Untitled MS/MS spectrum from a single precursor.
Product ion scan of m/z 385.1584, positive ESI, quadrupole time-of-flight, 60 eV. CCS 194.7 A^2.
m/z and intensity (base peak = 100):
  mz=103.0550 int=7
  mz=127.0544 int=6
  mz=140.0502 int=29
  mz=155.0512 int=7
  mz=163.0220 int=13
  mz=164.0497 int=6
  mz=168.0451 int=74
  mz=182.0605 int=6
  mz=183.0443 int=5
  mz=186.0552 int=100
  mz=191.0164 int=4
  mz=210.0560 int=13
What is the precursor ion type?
[M+H]+
What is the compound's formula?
C21H24N2O3S
Structure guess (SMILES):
Cc1noc(C)c1NC(=O)c1oc2ccccc2c1CSC1CCCCC1
